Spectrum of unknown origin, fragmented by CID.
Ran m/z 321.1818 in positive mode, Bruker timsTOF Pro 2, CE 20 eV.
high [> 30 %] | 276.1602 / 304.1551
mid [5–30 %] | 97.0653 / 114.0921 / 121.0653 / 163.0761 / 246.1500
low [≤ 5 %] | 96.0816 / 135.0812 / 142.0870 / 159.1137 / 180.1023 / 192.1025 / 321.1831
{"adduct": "[M+H]+", "formula": "C17H24N2O4", "smiles": "O(C)c1ccccc1CCC(=O)NCC1(C(N)=O)CCOCC1"}
